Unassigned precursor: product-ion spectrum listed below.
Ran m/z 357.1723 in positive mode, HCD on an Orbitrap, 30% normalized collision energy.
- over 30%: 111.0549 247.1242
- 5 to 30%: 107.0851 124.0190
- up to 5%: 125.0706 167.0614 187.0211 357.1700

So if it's [M+H]+, the molecule itself is 357.1723 - 1.0073 = 356.1650 Da.
Mass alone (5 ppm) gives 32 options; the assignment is C19H21FN4O2, error +0.5 ppm, RDBE 11.
The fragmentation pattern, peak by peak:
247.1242 C14H16FN2O+, loss of C5H6N2O
124.0190 C6H3FNO+, loss of C13H19N3O
111.0549 C5H7N2O+, loss of C14H15FN2O
107.0851 C8H11+, loss of C11H11FN4O2
Taken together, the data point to Cc1cnc(OCC23CCCC2CN(C(=O)c2ccncc2F)C3)nc1 (C19H21FN4O2).
